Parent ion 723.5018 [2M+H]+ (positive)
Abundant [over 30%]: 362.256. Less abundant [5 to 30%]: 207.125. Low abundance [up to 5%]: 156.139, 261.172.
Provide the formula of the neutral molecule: C19H31N5O2
Enter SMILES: CC(C)c1nnc2n1CC(NC(=O)N1CCCC(OC3CCC3)C1)CC2
Compound: 3-cyclobutoxy-N-[3-(propan-2-yl)-5H,6H,7H,8H-[1,2,4]triazolo[4,3-a]pyridin-6-yl]piperidine-1-carboxamide
Instrument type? Bruker timsTOF Pro 2
CE: stepped 20/40/60 eV
Collision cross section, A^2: 285.3
